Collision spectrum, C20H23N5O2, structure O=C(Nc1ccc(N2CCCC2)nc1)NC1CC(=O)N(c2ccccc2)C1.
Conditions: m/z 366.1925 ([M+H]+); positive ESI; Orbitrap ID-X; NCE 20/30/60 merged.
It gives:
55.0542; 3 [C4H7+] | 104.0494; 3 [C7H6N+] | 118.0651; 2 [C8H8N+] | 132.0808; 8 [C9H10N+] | 136.0506; 2 [C6H6N3O+] | 148.0505; 39 [C7H6N3O+] | 160.0756; 41 [C10H10NO+] | 162.1026; 4 [C9H12N3+] | 164.1182; 5 [C9H14N3+] | 188.0820; 27 [C10H10N3O+] | 190.0975; 100 [C10H12N3O+] | 207.1241; 24 [C10H15N4O+] | 366.1921; 48 [C20H24N5O2+]
